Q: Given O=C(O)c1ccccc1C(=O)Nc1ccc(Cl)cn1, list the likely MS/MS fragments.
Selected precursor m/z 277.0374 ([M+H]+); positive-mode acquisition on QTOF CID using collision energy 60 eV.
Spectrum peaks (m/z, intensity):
```
111.9952;100 [C5H3ClN+]
76.0189;57 [C5H2N+]
93.0341;53 [C6H5O+]
121.0284;36 [C7H5O2+]
102.0343;28 [C7H4N+]
149.0237;22 [C8H5O3+]
65.0389;20
129.0222;13 [C5H6ClN2+]
75.0108;11 [C5HN+]
84.9843;7
130.0406;7
75.0231;6 [C6H3+]
```
CCS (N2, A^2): 154.7
